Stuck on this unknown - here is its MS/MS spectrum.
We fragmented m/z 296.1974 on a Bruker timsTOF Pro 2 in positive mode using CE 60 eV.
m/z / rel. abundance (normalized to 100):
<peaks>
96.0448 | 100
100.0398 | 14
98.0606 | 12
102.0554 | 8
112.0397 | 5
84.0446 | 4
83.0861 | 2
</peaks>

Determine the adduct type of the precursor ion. [M+H]+. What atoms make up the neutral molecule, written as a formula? C15H25N3O3. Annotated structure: Cc1cnc(COCC(=O)NCCN2CCCC2(C)C)o1. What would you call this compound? N-[2-(2,2-dimethylpyrrolidin-1-yl)ethyl]-2-[(5-methyl-1,3-oxazol-2-yl)methoxy]acetamide.
